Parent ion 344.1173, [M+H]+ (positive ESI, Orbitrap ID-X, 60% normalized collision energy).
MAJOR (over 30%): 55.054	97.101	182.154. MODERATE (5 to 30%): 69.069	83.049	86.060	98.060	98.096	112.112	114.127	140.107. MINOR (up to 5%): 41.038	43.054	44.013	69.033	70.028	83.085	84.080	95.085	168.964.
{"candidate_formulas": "C17H23Cl2NO2 (-1.6 ppm), C12H20ClF2N3O4 (-3.0 ppm), C13H24ClFNO4P (-4.5 ppm); 34 CHNOPSFCl formulas within 5 ppm", "formula": "C17H23Cl2NO2", "precursor_ion": "C17H24Cl2NO2+", "smiles": "CC1CC(C)CN(C(=O)CCCOc2ccc(Cl)cc2Cl)C1", "name": "4-(2,4-dichlorophenoxy)-1-(3,5-dimethylpiperidin-1-yl)butan-1-one"}
